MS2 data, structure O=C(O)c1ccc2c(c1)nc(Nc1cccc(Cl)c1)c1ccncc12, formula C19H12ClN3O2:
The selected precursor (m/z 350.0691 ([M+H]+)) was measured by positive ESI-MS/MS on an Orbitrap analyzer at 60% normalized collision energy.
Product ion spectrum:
mz,intensity
127.0185,10
140.0498,7
152.0498,9
167.0608,13
170.0605,25
177.0452,5
179.0609,80
180.0562,9
195.0558,22
196.0400,4
197.0714,21
205.0404,7
223.0510,75
241.0615,100
268.0878,8
269.0958,6
270.1035,14
304.0645,7
314.0935,44
350.0697,27
